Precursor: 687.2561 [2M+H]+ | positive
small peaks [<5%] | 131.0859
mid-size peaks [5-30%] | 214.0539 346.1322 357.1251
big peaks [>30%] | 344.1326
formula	C19H21NO3S
smiles	Cc1ccc(C(=O)NC2(C)Cc3ccccc3C2)cc1S(C)(=O)=O
instrument	Bruker timsTOF Pro 2
collision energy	40 eV
ccs	248.2
